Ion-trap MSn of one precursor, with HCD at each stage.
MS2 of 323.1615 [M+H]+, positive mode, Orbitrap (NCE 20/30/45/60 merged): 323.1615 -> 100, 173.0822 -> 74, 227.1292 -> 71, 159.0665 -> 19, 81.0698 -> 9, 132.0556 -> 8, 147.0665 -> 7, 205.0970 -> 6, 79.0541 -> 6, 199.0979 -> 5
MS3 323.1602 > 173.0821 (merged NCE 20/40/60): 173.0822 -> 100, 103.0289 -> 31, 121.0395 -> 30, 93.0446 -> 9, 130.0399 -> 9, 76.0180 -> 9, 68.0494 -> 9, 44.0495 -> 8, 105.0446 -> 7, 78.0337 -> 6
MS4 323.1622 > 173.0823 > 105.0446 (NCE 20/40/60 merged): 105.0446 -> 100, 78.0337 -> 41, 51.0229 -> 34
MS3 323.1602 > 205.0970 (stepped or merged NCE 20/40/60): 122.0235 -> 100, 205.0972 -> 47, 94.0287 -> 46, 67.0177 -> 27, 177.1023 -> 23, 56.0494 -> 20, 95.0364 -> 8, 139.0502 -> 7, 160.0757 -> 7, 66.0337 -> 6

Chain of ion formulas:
C17H19N6O+ -(C8H10N2O)-> C9H9N4+ -(C3H4N2)-> C6H5N2+
Provide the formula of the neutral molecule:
C17H18N6O
Connectivity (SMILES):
c1cnc(OCC2CCCN(c3ncnc4ncccc34)C2)nc1
